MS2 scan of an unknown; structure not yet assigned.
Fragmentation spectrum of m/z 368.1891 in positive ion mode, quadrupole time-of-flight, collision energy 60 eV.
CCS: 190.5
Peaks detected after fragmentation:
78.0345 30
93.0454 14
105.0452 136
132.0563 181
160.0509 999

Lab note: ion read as [M+H]+, so M = 368.1891 - 1.0073 = 367.1818 Da.
Formula: C20H22FN5O, +2.7 ppm, RDBE 12 (one of 47 candidates at 10 ppm).
Sub-formulas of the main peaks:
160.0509 C8H6N3O+, loss of C12H17FN2
105.0452 C6H5N2+, loss of C14H18FN3O
Which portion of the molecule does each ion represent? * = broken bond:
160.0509 *C(=O)c1cnn2ccc(C)nc12
Final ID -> Cc1ccn2ncc(C(=O)N3CCN(Cc4ccc(F)cc4)CC3C)c2n1 | C20H22FN5O
